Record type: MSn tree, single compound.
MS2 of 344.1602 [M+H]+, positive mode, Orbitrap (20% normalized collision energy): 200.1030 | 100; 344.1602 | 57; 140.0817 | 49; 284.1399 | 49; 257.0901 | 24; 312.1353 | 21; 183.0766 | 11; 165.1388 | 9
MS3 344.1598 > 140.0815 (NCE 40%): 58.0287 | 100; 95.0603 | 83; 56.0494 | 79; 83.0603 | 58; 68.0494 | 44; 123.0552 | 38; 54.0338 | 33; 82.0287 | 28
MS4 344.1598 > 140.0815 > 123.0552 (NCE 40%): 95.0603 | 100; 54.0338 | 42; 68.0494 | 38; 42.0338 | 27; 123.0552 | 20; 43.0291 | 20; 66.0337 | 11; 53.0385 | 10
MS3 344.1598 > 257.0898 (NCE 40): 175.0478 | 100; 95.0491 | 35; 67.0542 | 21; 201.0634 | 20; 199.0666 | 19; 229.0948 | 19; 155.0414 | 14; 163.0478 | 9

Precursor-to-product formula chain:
C18H22N3O4+ -(C12H12O3)-> C6H10N3O+ -(H3N)-> C6H7N2O+
Q: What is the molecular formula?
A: C18H21N3O4
Q: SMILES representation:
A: COC(=O)C(Cc1c[nH]n(C)c1=O)NC(=O)C1Cc2ccccc2C1
